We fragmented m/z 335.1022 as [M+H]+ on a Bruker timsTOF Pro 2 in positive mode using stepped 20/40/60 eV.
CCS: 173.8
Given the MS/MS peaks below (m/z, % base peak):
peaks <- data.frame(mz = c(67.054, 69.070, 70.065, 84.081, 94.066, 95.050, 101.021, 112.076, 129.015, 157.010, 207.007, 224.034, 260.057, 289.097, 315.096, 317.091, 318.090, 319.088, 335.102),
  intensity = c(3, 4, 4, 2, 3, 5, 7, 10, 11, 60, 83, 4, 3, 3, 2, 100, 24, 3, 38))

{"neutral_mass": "334.0941", "precursor_ion": "C14H15F4N2O3+", "fragments": "317.091 C14H13F4N2O2+, 207.007 C8H3F4O2+, 129.015 C6H3F2O+", "neutral_losses": "H2O (water) to 317.091", "diagnostic_ions": "84.081 = tetrahydropyridinium (piperidine type)", "formula": "C14H14F4N2O3", "rdbe": "7", "groups": "amide, lactam, benzene ring, aryl fluoride", "smiles": "O=C1CCCC(CNC(=O)c2c(F)ccc(OC(F)F)c2F)N1"}
